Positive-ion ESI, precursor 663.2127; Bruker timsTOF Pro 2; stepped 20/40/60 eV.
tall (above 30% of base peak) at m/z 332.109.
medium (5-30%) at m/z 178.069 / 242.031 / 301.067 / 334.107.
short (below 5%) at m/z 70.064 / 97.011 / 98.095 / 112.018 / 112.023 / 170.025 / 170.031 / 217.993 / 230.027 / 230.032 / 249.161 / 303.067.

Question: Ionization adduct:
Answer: [2M+H]+
Question: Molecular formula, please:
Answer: C13H21N3O3S2
Question: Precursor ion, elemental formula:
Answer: C26H43N6O6S4+
Question: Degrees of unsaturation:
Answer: 5
Question: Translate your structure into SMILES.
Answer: CNCC1CCCN1S(=O)(=O)c1ccc(CNC(C)=O)s1
